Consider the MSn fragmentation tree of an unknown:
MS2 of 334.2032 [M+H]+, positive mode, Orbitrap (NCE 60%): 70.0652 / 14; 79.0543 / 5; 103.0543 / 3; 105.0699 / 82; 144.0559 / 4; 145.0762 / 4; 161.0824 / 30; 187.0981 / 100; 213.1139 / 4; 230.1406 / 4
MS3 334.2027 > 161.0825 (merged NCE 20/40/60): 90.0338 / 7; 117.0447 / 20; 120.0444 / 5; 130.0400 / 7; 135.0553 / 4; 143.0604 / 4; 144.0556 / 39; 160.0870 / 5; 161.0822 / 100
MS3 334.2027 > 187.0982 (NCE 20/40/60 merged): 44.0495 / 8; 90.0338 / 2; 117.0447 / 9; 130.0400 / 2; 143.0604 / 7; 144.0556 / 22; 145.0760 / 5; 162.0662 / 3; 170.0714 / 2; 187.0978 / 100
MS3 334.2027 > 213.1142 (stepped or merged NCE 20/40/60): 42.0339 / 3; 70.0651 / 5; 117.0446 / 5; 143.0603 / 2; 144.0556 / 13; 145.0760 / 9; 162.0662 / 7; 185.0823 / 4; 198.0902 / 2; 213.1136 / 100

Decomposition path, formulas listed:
C20H24N5+ -(C10H13N)-> C10H11N4+
C20H24N5+ -(C8H11N)-> C12H13N4+
{"formula": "C20H23N5", "smiles": "CC(Nc1nc(N2CCNCC2)nc2ccccc12)c1ccccc1"}
